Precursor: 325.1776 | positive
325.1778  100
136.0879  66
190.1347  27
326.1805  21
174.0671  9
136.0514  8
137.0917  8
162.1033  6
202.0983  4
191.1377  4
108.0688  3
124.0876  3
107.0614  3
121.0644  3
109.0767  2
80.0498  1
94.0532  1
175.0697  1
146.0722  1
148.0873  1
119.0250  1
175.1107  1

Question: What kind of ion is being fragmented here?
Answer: [M+H]+
Question: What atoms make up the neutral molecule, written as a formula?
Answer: C17H20N6O
Question: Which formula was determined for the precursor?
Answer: C17H21N6O+
Question: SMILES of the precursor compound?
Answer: CCc1cc(N2CCC(n3c(=O)[nH]c4cccnc43)CC2)ncn1
Question: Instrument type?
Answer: Bruker timsTOF Pro 2
Question: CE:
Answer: 20/40/60 eV combined
Question: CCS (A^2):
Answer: 181.9
